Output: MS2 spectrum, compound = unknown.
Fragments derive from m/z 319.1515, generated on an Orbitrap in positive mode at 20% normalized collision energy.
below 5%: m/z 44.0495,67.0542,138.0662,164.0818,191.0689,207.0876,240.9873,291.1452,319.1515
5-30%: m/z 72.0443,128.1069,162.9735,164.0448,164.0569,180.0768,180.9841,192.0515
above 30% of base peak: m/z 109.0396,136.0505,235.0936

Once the [M+H]+ adduct is accounted for, M = 319.1515 - 1.0073 = 318.1442 Da.
Even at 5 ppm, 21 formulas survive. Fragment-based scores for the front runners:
C14H18N6O3 +0.6 ppm, 91%
C14H26N2O2S2 +2.1 ppm, 74%
C9H19ClN10O +3.3 ppm, 88%
Preferred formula C14H18N6O3 -- +0.6 ppm, RDBE 9, strongest fragment support.
Major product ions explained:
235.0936 C9H11N6O2+, loss of C5H8O
192.0515 C7H6N5O2+, loss of C7H13NO
164.0569 C6H6N5O+, loss of C8H13NO2
128.1069 C7H14NO+, loss of C7H5N5O2
72.0443 C3H6NO+, loss of C11H13N5O2
Q: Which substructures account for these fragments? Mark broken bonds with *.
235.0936 *CCN(*)C(=O)Cn1nnc2c(cnn2C)c1=O
192.0515 *C(=O)Cn1nnc2c(cnn2C)c1=O
164.0569 *Cn1nnc2c(cnn2C)c1=O
128.1069 *N1CCOCC1C1CC1
The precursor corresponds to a C14H18N6O3 species with structure Cn1ncc2c(=O)n(CC(=O)N3CCOCC3C3CC3)nnc21.
